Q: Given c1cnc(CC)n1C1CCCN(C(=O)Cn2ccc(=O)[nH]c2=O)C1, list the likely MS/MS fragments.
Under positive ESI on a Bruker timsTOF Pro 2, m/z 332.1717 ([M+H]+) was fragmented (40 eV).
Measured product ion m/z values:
{(82.029, 17.5) C4H4NO+, (84.081, 100.0) C5H10N+, (97.076, 10.2) C5H9N2+, (125.035, 29.2) C5H5N2O2+, (153.030, 9.3) C6H5N2O3+, (193.098, 2.5)}
CCS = 175.8
